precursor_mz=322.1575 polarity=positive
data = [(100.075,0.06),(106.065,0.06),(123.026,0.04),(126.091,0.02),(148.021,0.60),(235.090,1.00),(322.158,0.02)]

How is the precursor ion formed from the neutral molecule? [M+H]+. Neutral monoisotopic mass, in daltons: 321.1511. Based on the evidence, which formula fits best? C16H23N3O2S. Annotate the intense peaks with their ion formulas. 235.090 C12H15N2OS+; 148.021 C8H6NS+; 106.065 C7H8N+; 100.075 C5H10NO+. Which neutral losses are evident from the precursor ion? C4H9NO (morpholine) to 235.090. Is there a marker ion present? 100.075 = methylene-morpholinium. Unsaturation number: 7. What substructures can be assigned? amide; tertiary amine; aniline nitrogen; benzene ring; morpholine. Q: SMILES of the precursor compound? CCCC(=O)NC(=S)Nc1ccc(CN2CCOCC2)cc1. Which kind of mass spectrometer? Orbitrap ID-X. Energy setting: NCE 20%.
